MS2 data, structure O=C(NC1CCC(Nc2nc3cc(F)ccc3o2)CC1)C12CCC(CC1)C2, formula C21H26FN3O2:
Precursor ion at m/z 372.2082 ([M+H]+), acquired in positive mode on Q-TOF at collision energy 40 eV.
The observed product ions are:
mz | Int. | ion
:--- | :--- | :---
220.170 | 100 | C14H22NO+
140.108 | 89 | C8H14NO+
123.081 | 44 | 
95.087 | 31 | C7H11+
153.047 | 20 | C7H6FN2O+
81.071 | 8 | C6H9+
233.109 | 3 | C13H14FN2O+
